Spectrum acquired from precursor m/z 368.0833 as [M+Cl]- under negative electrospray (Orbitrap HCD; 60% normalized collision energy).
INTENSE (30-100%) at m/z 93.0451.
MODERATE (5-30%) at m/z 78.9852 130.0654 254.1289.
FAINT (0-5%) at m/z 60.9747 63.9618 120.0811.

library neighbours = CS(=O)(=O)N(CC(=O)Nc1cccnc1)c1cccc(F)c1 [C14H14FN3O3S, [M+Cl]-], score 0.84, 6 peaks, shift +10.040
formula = C16H19N3O3S
fragments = 254.1289 C15H16N3O-, 130.0654 C9H8N-, 93.0451 C5H5N2-, 78.9852 CH3O2S-, 63.9618 O2S-
rdbe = 9
smiles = O=S(C)(=O)N(CC(=O)Nc1cccnc1)c1cc(C)ccc1C
name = 2-[2,5-dimethyl(methylsulfonyl)anilino]-N-(3-pyridinyl)acetamide
